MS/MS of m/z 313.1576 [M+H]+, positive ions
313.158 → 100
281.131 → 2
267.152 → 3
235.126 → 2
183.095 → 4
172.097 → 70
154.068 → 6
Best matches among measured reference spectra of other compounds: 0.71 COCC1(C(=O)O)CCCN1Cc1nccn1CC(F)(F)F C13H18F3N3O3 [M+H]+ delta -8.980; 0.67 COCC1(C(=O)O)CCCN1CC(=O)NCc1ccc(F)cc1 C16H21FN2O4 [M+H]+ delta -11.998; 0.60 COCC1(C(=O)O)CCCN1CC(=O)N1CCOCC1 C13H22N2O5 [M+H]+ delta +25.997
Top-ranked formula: C15H24N2O3S
Molecular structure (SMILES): COC1(C(=O)O)CCN(Cc2nc(C(C)(C)C)cs2)CC1
Instrument: Orbitrap ID-X
Energy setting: 20% (normalized)
